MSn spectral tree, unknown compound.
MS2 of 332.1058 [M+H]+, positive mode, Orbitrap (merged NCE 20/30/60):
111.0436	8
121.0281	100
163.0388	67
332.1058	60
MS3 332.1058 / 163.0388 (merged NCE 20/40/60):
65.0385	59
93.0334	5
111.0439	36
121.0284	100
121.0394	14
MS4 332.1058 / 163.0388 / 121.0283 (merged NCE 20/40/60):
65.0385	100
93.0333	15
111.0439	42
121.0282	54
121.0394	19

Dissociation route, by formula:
C16H18N3O3S+, minus C7H11N3S gives C9H7O3+, minus C2H2O gives C7H5O2+
{"formula": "C16H17N3O3S", "smiles": "N(C(=O)c1cccc(OC(C)=O)c1)c1nnc(C2CCCC2)s1"}
